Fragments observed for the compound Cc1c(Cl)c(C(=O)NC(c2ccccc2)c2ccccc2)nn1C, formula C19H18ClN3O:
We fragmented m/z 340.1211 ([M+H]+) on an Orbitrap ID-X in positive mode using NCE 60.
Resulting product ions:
[152.0616, 30]
[165.0696, 31] C13H9+
[166.0775, 12] C13H10+
[167.0852, 100] C13H11+
